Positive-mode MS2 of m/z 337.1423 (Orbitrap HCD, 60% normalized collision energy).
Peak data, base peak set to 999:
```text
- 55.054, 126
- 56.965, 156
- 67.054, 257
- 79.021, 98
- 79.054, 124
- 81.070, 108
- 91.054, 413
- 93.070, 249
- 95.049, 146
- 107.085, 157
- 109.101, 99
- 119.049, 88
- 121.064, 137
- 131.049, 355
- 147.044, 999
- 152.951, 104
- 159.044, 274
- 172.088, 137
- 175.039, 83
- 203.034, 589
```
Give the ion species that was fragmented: [M+H-H2O]+
Molecular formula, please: C21H22O5
Suggested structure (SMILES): CC(C)=CC(O)CC(C)=CCOc1c2ccoc2cc2oc(=O)ccc12
Structure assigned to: Notopterol
Isolated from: Hansenia forbesii, Hansenia weberbaueriana
